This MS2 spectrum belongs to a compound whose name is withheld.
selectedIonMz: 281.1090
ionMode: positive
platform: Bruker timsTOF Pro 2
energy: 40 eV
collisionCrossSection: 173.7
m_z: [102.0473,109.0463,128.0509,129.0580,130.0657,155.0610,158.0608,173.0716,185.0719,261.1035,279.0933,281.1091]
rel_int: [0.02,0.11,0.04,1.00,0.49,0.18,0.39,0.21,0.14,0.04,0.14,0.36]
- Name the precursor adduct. [M+H]+
- What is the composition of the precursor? C17H14FN2O+
- Key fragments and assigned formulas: 185.0719 C11H9N2O+, 173.0716 C10H9N2O+, 158.0608 C10H8NO+
- Chemical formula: C17H13FN2O
- Rings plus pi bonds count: 12
- Predicted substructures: amide; benzene ring; pyridine; aryl fluoride
- Canonical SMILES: O=C(NCc1ccc(F)cc1)c1ccc2ncccc2c1
